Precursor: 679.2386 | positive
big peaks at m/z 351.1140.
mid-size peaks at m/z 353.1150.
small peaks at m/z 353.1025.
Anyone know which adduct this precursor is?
[2M+Na]+
Identify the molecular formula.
C18H20N2O2S
Which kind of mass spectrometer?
Bruker timsTOF Pro 2
Which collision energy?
20/40/60 eV combined
Collision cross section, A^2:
260.0
